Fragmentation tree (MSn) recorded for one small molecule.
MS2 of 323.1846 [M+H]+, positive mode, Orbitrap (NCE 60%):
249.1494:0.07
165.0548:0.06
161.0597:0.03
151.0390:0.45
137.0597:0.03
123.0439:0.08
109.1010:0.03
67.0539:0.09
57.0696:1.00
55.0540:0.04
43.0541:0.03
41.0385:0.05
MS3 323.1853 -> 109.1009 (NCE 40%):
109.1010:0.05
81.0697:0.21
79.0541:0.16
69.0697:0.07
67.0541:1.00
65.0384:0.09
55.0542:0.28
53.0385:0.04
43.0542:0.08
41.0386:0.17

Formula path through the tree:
C18H27O5+ -(C10H14O5)-> C8H13+
Question: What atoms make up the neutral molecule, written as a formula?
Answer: C18H26O5
Question: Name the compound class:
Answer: Carbonyl compounds
Question: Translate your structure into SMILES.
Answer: CCCCCCCC(=O)c1c(O)cc(O)cc1CC(=O)OCC
Question: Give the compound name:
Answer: Cytosporone b
